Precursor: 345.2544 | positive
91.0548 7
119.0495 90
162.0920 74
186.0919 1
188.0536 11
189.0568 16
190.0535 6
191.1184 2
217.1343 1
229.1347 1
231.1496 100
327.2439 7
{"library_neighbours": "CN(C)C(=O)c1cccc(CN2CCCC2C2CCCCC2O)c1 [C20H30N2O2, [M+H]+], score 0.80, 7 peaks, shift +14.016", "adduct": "[M+H]+", "formula": "C21H32N2O2", "fragments": "327.2439 C21H31N2O+; 231.1496 C14H19N2O+; 162.0920 C10H12NO+; 119.0495 C8H7O+; 91.0548 C7H7+", "smiles": "CN(C)C(=O)c1cccc(CN2CCCC2C2CCCCC2(C)O)c1", "instrument": "Bruker timsTOF Pro 2", "collision_energy": "40 eV", "ccs": "181.0"}
